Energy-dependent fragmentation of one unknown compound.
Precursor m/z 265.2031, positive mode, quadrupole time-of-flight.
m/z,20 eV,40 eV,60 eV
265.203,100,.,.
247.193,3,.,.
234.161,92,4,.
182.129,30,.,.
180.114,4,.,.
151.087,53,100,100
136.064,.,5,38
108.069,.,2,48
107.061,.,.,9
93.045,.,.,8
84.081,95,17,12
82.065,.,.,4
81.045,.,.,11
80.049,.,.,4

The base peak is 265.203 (C14H25N4O+) when the collision energy is low and 151.087 (C8H11N2O+) when it is high.
ADDUCT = [M+H]+
FRAGMENTS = 234.161 C13H20N3O+; 182.129 C9H16N3O+; 151.087 C8H11N2O+; 136.064 C7H8N2O+; 108.069 C6H8N2+; 84.081 C5H10N+; 81.045 C4H5N2+
FORMULA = C14H24N4O
SMILES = C1CCC(NC)CN1C(=O)c1cc(C(C)C)n(C)n1
